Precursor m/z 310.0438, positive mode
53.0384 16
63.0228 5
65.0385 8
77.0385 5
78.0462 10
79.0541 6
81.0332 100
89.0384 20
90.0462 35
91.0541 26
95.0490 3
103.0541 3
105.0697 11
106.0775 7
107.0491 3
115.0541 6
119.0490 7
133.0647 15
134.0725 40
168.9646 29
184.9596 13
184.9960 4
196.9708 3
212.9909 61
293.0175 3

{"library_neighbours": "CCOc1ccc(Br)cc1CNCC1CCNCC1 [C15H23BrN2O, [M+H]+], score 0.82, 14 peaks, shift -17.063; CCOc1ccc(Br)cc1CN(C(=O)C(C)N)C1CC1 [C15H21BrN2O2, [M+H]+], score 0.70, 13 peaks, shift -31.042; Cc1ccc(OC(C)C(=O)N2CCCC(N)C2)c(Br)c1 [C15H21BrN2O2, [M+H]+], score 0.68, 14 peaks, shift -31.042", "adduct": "[M+H]+", "neutral_mass": "309.0364", "formula": "C14H16BrNO2", "smiles": "CCOc1ccc(Br)cc1CNCc1ccco1", "instrument": "Orbitrap ID-X, MSn scans merged into one pseudo-MS2", "collision_energy": "NCE 15/20/30/40/60 merged"}
